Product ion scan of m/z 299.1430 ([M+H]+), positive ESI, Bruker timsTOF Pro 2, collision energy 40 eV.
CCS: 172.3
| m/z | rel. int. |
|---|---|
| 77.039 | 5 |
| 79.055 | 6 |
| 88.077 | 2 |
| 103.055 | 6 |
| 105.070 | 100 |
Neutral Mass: 298.1351
Formula: C14H22N2O3S
Groups: secondary amine, sulfonamide, benzene ring, morpholine
Smiles: Cc1ccc(CNCCS(=O)(=O)N2CCOCC2)cc1
Name: [(4-methylphenyl)methyl][2-(morpholine-4-sulfonyl)ethyl]amine
